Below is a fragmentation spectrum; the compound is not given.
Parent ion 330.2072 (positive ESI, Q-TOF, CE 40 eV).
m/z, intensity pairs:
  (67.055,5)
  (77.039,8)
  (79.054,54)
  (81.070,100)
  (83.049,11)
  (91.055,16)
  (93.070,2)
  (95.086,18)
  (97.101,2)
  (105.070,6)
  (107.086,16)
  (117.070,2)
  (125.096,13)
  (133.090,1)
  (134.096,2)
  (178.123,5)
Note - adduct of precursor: [M+H]+
Exact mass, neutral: 329.1991
Determine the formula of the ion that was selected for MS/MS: C20H28NO3+
MS2 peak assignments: 125.096 C8H13O+; 107.086 C8H11+; 95.086 C7H11+; 91.055 C7H7+; 83.049 C5H7O+; 81.070 C6H9+; 79.054 C6H7+; 77.039 C6H5+
Note: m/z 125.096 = C8H13O+
Which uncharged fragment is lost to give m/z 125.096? C12H15NO2
Identify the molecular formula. C20H27NO3
So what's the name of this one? 2-methyl-2-phenyl-4-[4-(prop-2-en-1-yl)oxane-4-carbonyl]morpholine
Connectivity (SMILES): C=CCC1(C(=O)N2CCOC(C)(c3ccccc3)C2)CCOCC1
